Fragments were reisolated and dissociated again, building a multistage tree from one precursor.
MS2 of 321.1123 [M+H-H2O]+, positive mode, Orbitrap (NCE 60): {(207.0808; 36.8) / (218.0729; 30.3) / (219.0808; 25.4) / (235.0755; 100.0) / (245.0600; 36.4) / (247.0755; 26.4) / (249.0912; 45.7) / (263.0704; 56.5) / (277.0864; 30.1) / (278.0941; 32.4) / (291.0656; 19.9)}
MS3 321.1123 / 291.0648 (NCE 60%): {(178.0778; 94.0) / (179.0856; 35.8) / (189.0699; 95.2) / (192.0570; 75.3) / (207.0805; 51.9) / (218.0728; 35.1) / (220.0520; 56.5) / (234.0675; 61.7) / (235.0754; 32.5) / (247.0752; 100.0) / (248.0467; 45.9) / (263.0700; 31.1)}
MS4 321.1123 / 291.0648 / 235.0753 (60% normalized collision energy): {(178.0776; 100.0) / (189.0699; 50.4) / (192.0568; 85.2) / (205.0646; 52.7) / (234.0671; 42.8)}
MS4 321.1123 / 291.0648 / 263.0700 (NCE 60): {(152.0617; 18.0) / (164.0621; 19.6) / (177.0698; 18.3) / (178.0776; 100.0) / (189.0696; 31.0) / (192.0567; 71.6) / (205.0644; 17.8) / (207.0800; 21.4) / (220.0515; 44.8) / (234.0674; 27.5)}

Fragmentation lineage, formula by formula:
C20H17O4+, minus C2H6 gives C18H11O4+, minus C2O2 gives C16H11O2+
C20H17O4+, minus C2H6 gives C18H11O4+, minus CO gives C17H11O3+
- What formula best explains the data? C20H18O5
- Class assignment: Benzofurans
- Deduced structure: COc1ccc2oc(C(O)c3c(C)oc4ccc(OC)cc34)cc2c1
- Compound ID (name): (5-methoxy-1-benzofuran-2-yl)(5-methoxy-2-methyl-1-benzofuran-3-yl)methanol
